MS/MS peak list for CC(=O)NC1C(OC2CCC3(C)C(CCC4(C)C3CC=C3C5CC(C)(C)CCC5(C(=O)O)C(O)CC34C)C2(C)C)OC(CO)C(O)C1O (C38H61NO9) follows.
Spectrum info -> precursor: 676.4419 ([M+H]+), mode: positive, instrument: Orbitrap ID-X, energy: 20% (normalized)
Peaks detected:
126.0550/3 C6H8NO2+ | 138.0551/6 C7H8NO2+
168.0658/9 C8H10NO3+ | 186.0763/17 C8H12NO4+
204.0868/100 C8H14NO5+ | 222.0975/19 C8H16NO6+
409.3461/3 C29H45O+
